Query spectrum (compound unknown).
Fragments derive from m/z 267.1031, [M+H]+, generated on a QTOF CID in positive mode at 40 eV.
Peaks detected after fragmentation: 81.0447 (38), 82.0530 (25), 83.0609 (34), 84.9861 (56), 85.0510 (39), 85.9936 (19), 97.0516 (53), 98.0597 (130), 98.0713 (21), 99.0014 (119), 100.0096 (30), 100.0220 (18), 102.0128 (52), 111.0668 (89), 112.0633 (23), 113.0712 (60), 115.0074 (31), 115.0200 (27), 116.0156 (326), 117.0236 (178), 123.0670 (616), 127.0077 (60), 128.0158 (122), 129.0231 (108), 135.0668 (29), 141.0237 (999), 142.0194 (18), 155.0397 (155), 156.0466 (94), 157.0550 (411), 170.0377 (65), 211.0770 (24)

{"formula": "C10H14N6OS", "smiles": "CCc1nc(CSc2nnc(N)n2C2CC2)no1"}
